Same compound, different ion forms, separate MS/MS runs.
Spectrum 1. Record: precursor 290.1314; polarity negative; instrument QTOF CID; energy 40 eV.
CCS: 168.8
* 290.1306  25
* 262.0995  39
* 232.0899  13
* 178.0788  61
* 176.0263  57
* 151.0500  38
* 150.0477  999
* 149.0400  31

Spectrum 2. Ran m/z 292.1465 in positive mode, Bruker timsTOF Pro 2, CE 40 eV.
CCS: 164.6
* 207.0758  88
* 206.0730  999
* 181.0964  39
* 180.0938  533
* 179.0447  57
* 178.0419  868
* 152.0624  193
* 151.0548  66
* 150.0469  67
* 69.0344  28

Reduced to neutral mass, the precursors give 291.1387 from 290.1314 as [M-H]-, 291.1392 from 292.1465 as [M+H]+.
Question: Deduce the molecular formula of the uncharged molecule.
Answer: C15H18FN3O2
Question: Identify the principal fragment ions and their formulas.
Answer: from the [M-H]- precursor, 262.0995 C13H13FN3O2-; 178.0788 C9H9FN3-; 176.0263 C8H3FN3O-; 150.0477 C7H5FN3-
Question: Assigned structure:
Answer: CCn1c(NC(=O)C2CCOC2C)nc2cc(F)ccc21
